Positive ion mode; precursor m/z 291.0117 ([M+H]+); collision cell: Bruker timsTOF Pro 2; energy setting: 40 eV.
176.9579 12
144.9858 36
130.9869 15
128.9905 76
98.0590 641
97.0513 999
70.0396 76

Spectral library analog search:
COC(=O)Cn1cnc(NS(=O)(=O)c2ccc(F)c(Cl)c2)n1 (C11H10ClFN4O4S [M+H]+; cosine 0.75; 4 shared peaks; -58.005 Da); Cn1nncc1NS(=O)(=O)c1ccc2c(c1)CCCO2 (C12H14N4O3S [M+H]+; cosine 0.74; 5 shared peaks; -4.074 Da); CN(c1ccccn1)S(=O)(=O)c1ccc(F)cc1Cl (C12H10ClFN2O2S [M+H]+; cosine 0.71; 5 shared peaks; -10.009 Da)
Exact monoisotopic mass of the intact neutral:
290.0041
Which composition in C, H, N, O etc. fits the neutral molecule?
C9H8ClFN4O2S
Identify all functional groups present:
sulfonamide; benzene ring; aryl fluoride; aryl chloride
Identify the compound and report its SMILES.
Cn1ncnc1NS(=O)(=O)c1ccc(F)cc1Cl
Name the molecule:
2-chloro-4-fluoro-N-(1-methyl-1H-1,2,4-triazol-5-yl)benzene-1-sulfonamide
